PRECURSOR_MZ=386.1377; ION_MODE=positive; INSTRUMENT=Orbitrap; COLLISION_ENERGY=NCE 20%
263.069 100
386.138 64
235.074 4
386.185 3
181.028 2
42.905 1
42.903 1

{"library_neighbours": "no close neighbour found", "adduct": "[M+H]+", "formula": "C19H20ClN5O2", "fragments": "263.069 C12H12ClN4O+; 235.074 C11H12ClN4+", "groups": "amide; methoxy; benzene ring; pyridine; piperidine; aryl chloride", "name": "1-{8-CHLORO-[1,2,4]TRIAZOLO[4,3-A]PYRIDIN-3-YL}-N-(3-METHOXYPHENYL)PIPERIDINE-4-CARBOXAMIDE", "smiles": "COc1cccc(NC(=O)C2CCN(c3nnc4c(Cl)cccn34)CC2)c1"}
